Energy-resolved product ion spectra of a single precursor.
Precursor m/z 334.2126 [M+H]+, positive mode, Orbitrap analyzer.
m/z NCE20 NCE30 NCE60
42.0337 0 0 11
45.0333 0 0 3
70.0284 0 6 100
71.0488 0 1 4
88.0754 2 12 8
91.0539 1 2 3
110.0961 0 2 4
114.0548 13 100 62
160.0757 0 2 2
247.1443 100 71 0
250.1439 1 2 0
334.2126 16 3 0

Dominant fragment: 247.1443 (C14H19N2O2+) at low energy, 70.0284 (C3H4NO+) at high energy.
FRAGMENTS: 247.1443 C14H19N2O2+, 114.0548 C5H8NO2+, 88.0754 C4H10NO+, 70.0284 C3H4NO+, 42.0337 C2H4N+
FORMULA: C18H27N3O3
SMILES: Cc1cccc(C(CNC(=O)N2CCOCC2)N2CCOCC2)c1
